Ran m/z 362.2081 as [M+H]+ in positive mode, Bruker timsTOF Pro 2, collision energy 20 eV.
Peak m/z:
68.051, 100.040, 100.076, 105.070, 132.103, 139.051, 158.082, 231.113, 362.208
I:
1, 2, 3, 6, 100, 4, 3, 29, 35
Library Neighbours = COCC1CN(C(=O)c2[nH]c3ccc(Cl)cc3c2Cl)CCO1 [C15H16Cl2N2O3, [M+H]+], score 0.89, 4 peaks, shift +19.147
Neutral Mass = 361.2002
Formula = C19H27N3O4
Smiles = COC1CN(C(=O)NC2CCN(Cc3ccc(C)cc3)C2=O)CC1OC
Name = (3R,4S)-3,4-dimethoxy-N-{1-[(4-methylphenyl)methyl]-2-oxopyrrolidin-3-yl}pyrrolidine-1-carboxamide
